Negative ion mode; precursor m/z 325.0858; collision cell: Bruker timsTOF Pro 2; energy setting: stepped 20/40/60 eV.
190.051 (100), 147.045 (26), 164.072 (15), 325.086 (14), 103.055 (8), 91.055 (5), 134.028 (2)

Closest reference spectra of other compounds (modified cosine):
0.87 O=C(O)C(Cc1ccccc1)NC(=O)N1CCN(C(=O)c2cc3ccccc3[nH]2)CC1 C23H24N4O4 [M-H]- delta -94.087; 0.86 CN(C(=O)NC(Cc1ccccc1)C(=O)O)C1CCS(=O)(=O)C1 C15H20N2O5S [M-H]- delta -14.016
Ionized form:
[M-H]-
Anyone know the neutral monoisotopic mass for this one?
326.0936
Molecular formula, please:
C14H18N2O5S
Structural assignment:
O=C(O)C(Cc1ccccc1)NC(=O)N1CCS(=O)(=O)CC1
